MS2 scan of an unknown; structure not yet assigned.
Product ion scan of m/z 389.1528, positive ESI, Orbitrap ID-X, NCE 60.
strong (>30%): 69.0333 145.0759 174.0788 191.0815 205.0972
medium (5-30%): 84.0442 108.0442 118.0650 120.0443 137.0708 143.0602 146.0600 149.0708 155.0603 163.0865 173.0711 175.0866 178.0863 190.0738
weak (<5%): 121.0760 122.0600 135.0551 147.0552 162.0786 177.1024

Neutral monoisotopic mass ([M+H]+): 389.1528 - 1.0073 = 388.1455 Da
Mass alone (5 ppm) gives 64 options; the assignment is C20H24N2O4S, error -0.4 ppm, RDBE 10.
Taking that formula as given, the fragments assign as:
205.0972 C11H13N2O2+, loss of C9H12O2S
191.0815 C10H11N2O2+, loss of C10H14O2S
178.0863 C10H12NO2+, loss of C10H13NO2S
174.0788 C10H10N2O+, loss of C10H15O3S
173.0711 C10H9N2O+, loss of C10H16O3S
145.0759 C9H9N2+, loss of C11H16O4S
69.0333 C4H5O+, loss of C16H20N2O3S
Fragment-to-structure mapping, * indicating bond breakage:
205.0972 *Nc1ccc(OC)c(N2CCCC2=O)c1
191.0815 *Nc1ccc(O*)c(N2CCCC2=O)c1
178.0863 *Oc1ccc(*)cc1N1CCCC1=O
174.0788 *Nc1ccc(*)c(N2CCCC2=O)c1
Best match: COc1ccc(NS(=O)(=O)c2c(C)cc(C)cc2C)cc1N1CCCC1=O [C20H24N2O4S]
